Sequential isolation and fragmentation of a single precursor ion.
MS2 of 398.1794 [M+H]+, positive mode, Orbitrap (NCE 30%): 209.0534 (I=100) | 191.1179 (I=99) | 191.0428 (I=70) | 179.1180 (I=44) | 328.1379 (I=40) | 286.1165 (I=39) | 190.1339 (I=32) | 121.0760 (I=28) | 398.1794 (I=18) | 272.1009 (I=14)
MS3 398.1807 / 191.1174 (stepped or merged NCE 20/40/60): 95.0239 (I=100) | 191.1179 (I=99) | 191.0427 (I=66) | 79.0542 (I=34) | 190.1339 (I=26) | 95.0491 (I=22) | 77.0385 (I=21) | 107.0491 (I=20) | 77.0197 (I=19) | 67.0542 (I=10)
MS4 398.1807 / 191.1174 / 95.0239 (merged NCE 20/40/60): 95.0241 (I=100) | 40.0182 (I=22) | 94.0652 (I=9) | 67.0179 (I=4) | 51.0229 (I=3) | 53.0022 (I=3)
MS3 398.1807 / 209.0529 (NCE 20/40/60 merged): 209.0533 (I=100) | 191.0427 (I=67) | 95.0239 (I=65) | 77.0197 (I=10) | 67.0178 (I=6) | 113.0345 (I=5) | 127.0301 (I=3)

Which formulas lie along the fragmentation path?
C18H23F3N5O2+, minus C7H8F3N3O gives C11H15N2O+, minus C7H12 gives C4H3N2O+
Question: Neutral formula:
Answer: C18H22F3N5O2
Question: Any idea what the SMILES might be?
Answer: n1nc(C(C)C)oc1C12CCC1CCN2C(=O)c1ccn(CCC(F)(F)F)n1
